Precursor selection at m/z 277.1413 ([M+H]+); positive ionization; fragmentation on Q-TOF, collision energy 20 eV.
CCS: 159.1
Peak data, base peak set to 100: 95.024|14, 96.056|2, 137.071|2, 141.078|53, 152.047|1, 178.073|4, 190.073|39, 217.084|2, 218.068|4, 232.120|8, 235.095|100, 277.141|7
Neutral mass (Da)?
276.1335
Candidate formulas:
C12H16N6O2 (+2.0 ppm), C17H18F2O (+5.3 ppm), C14H25ClOS (+9.3 ppm); 20 CHNOPSFCl formulas within 10 ppm
State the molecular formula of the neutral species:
C12H16N6O2
Peak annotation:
235.095 C9H11N6O2+, 232.120 C11H14N5O+, 190.073 C8H8N5O+, 141.078 C5H9N4O+, 95.024 C4H3N2O+
Structural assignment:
CC(C)n1nccc1C(=O)Nc1cnn(CC(N)=O)c1
